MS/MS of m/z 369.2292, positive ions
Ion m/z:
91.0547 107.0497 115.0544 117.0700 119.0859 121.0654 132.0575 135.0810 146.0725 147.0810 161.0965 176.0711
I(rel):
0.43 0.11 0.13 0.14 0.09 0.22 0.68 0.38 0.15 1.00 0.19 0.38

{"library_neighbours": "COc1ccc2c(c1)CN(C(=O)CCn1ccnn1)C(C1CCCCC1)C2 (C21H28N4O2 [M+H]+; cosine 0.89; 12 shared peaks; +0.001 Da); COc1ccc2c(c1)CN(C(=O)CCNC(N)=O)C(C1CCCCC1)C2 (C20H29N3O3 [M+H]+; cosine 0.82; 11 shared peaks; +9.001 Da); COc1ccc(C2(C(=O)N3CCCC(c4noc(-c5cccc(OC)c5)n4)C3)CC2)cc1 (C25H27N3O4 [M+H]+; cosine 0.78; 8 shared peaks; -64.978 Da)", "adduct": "[M+H]+", "candidate_formulas": "C21H28N4O2 (+1.9 ppm), C14H25FN10O (+6.1 ppm), C11H32N10S2 (-9.1 ppm), C21H33FO2S (+9.2 ppm), C9H25F5N10 (+9.6 ppm); 41 CHNOPSFCl formulas within 10 ppm", "formula": "C21H28N4O2", "fragments": "176.0711 C10H10NO2+; 147.0810 C10H11O+; 91.0547 C7H7+", "groups": "amide; methoxy; benzene ring", "smiles": "COc1ccc2c(c1)CN(C(=O)CCn1cncn1)C(C1CCCCC1)C2", "instrument": "Bruker timsTOF Pro 2", "collision_energy": "60 eV", "ccs": "190.9"}
